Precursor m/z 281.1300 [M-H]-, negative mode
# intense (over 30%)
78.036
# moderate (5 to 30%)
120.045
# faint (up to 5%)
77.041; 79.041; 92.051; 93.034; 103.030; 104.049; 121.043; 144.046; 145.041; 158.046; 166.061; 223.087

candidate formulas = C17H18N2O2 (+1.6 ppm), C16H23ClO2 (-4.9 ppm), C11H20F2N2O4 (-6.5 ppm), C10H15FN8O (+7.1 ppm); 23 CHNOPSFCl formulas within 10 ppm
formula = C17H18N2O2
precursor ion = C17H17N2O2-
fragments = 145.041 C8H5N2O-, 144.046 C9H6NO-, 121.043 C6H5N2O-, 103.030 C6H3N2-, 78.036 C5H4N-
smiles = O=C(NC1(c2ccccc2)CCOCC1)c1cccnc1
instrument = Bruker timsTOF Pro 2
collision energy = 60 eV
